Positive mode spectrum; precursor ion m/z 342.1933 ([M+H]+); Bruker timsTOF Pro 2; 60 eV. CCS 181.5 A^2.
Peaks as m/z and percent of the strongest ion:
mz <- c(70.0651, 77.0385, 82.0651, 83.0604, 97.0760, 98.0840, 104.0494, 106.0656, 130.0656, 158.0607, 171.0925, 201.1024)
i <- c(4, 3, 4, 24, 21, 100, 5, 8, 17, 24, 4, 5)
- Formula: C18H23N5O2
- Putative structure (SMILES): Cc1nnc(CN2CCN(C3CCN(c4ccccc4)C3=O)CC2)o1
- Common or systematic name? 3-{4-[(5-methyl-1,3,4-oxadiazol-2-yl)methyl]piperazin-1-yl}-1-phenylpyrrolidin-2-one
